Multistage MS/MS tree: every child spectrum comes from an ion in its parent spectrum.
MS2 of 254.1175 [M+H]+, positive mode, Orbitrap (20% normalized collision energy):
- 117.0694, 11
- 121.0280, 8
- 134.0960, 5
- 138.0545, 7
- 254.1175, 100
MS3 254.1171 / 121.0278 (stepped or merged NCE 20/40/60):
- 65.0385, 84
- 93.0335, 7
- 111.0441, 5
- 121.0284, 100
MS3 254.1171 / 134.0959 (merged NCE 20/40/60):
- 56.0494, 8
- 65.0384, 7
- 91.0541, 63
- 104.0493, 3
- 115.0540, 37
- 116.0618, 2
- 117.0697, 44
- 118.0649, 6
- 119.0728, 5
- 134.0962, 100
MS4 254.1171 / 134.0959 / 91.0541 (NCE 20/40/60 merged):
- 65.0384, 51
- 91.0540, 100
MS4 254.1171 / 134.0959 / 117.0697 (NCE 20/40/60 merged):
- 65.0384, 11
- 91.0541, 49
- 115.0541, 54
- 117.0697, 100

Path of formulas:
C16H16NO2+, minus C9H11N gives C7H5O2+
C16H16NO2+, minus C7H4O2 gives C9H12N+, minus C2H5N gives C7H7+
C16H16NO2+, minus C7H4O2 gives C9H12N+, minus H3N gives C9H9+
What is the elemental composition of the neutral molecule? C16H15NO2. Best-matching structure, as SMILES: c1ccccc1CC1COC(c2ccccc2O)=N1.
